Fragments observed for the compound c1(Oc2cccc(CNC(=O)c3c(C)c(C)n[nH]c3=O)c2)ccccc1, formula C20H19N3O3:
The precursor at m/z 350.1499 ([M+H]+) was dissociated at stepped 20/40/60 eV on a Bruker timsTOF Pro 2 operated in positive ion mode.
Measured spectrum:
77.039 = 3 = C6H5+ | 115.054 = 6 | 127.054 = 4 | 128.062 = 4 | 129.070 = 5 | 152.062 = 2 = C12H8+ | 153.070 = 10 = C12H9+ | 154.077 = 6 = C12H10+ | 155.086 = 11 = C12H11+ | 165.070 = 10 = C13H9+ | 168.057 = 12 | 181.065 = 4 = C13H9O+ | 182.073 = 6 | 183.081 = 100 = C13H11O+ | 350.150 = 3 = C20H20N3O3+
